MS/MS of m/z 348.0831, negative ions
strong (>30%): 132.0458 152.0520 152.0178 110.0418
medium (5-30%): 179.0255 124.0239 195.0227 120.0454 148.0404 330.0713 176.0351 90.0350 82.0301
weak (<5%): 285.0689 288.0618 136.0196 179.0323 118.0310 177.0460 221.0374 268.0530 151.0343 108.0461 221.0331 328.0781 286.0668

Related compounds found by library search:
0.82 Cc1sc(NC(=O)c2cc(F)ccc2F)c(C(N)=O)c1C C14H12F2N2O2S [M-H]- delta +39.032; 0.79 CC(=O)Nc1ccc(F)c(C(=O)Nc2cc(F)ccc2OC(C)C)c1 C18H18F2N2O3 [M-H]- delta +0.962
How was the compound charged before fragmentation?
[M-H]-
Mass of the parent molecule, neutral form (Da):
349.0896
State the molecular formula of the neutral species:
C16H16FN3O3S
Major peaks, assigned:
330.0713 C16H13FN3O2S-, 195.0227 C8H7N2O2S-, 152.0520 C8H7FNO-, 152.0178 C7H6NOS-, 148.0404 C8H6NO2-, 132.0458 C8H6NO-, 120.0454 C7H6NO-, 110.0418 C6H5FN-
What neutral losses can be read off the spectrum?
H2O (water) to 330.0713
Which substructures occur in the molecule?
amide; benzene ring; thiophene; aryl fluoride
Suggested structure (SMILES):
c1(C(N)=O)c(NC(=O)c2cc(NC(C)=O)ccc2F)sc(C)c1C
MS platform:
Bruker timsTOF Pro 2
Collision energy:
40 eV
Collision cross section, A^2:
184.4
